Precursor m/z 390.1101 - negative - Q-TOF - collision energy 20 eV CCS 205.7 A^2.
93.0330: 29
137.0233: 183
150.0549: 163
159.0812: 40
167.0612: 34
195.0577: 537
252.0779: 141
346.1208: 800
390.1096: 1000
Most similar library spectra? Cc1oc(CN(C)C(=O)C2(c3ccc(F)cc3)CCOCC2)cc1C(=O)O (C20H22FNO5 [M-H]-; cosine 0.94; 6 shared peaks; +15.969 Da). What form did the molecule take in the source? [M-H]-. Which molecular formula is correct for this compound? C20H22ClNO5. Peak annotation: 346.1208 C19H21ClNO3-, 252.0779 C13H15ClNO2-, 195.0577 C11H12ClO-, 167.0612 C10H12Cl-, 159.0812 C11H11O-, 150.0549 C8H8NO2-, 137.0233 C7H5O3-. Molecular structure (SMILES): Cc1oc(CN(C)C(=O)C2(c3ccc(Cl)cc3)CCOCC2)cc1C(=O)O. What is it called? 5-({1-[4-(4-chlorophenyl)oxan-4-yl]-N-methylformamido}methyl)-2-methylfuran-3-carboxylic acid.
